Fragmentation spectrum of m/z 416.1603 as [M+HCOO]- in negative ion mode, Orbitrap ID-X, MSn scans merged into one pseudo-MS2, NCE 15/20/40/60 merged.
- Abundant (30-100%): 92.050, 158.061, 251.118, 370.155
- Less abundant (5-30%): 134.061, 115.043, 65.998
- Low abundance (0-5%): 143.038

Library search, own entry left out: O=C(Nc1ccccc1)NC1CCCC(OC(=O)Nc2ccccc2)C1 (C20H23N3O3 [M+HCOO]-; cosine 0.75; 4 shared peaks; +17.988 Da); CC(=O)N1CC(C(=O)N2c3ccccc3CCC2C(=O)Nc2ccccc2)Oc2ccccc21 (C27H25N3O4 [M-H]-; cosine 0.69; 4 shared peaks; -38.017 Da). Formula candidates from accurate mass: C18H21F4N3O (+0.1 ppm), C17H32Cl2FNS (+1.2 ppm), C20H25ClF3N (-1.8 ppm), C23H21N3O2 (-3.4 ppm), C12H26FN5O5S (-4.8 ppm); 36 CHNOPSFCl formulas within 5 ppm. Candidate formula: C23H21N3O2. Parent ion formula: C24H22N3O4-. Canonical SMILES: CC1(CC(=O)Nc2ccccc2)Nc2ccccc2C(=O)N1c1ccccc1.
